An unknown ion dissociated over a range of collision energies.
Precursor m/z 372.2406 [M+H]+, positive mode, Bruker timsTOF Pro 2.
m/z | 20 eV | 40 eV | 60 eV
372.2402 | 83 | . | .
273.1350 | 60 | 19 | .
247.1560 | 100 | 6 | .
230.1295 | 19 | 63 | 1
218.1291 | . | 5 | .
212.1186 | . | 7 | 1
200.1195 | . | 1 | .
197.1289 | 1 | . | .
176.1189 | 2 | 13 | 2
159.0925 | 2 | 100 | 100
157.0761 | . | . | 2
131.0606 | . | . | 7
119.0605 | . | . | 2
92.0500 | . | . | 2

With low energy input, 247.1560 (C13H19N4O+) is the prominent product ion; with high energy input, 159.0925 (C10H11N2+) is.
- Annotate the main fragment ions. 273.1350 C14H17N4O2+, 247.1560 C13H19N4O+, 230.1295 C13H16N3O+, 176.1189 C10H14N3+, 159.0925 C10H11N2+
- Which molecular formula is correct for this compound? C20H29N5O2
- Report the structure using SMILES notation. C(CC(=O)NCCCc1nc2ccccc2[nH]1)NC(=O)NC1CCCCC1
- So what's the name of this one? N-[3-(1H-1,3-benzodiazol-2-yl)propyl]-3-[(cyclohexylcarbamoyl)amino]propanamide
